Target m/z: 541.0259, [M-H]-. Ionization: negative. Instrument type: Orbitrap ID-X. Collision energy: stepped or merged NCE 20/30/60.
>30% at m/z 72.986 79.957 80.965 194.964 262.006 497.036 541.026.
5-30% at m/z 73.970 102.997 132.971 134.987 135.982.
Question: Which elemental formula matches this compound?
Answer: C18H18N6O8S3
Question: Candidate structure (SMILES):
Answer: O=C(O)C1=C(CSc2nnnn2CS(=O)(=O)O)CSC2C(NC(=O)C(O)c3ccccc3)C(=O)N12
Question: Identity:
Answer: Cefonicid
